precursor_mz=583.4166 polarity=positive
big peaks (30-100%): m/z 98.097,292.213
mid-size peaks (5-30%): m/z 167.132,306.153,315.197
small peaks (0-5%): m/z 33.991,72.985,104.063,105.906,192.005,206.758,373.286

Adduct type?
[2M+H]+
Determine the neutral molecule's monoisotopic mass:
291.2059
Formula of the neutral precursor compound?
C15H25N5O
Assign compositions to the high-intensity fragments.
292.213 C15H26N5O+, 98.097 C6H12N+
Structural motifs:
amide, primary amine, piperidine
Candidate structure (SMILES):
NC1(C(=O)N2CCCC(Cn3cncn3)C2)CCCCC1
Instrument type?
Bruker timsTOF Pro 2
CE:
stepped 20/40/60 eV
Collision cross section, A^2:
240.1
